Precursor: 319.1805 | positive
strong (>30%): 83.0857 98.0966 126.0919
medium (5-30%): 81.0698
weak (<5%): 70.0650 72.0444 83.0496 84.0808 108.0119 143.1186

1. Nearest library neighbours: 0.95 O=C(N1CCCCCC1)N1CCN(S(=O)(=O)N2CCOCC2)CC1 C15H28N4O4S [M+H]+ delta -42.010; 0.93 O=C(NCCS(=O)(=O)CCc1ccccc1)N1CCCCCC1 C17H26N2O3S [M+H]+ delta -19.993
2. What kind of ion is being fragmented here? [M+H]+
3. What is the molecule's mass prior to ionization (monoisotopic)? 318.1726
4. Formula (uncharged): C13H26N4O3S
5. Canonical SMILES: N1(C(=O)N2CCN(S(=O)(=O)N(C)C)CC2)CCCCCC1
6. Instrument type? Bruker timsTOF Pro 2
7. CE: 40 eV
8. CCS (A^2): 167.8
